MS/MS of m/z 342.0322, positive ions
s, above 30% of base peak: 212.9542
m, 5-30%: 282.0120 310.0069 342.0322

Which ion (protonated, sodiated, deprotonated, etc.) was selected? [M+H]+. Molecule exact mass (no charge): 341.0263. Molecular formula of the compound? C14H16BrNO4. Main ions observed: 310.0069 C13H13BrNO3+, 282.0120 C12H13BrNO2+, 212.9542 C8H6BrO2+. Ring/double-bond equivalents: 7. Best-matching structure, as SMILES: COC(=O)C1CCCN1C(=O)c1ccc(OC)c(Br)c1. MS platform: Orbitrap ID-X. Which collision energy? NCE 15.
